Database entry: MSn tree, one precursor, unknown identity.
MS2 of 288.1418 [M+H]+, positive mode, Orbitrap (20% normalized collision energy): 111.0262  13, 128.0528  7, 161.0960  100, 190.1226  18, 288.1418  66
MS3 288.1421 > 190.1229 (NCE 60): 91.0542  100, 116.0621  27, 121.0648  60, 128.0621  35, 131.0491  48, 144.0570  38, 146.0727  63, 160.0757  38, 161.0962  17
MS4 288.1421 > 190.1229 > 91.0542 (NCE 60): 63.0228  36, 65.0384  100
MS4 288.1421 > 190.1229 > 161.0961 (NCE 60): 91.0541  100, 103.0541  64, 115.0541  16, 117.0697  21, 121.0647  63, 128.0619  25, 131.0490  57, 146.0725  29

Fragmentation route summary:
C17H22NOS+ -(C5H6S)-> C12H16NO+ -(C5H9NO)-> C7H7+
C17H22NOS+ -(C5H6S)-> C12H16NO+ -(CH3N)-> C11H13O+
Q: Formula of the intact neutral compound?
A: C17H21NOS
Q: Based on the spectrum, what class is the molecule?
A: Benzenoids / Tetralins
Q: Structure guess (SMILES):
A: COc1cccc2c1CCC(NCCc1cccs1)C2
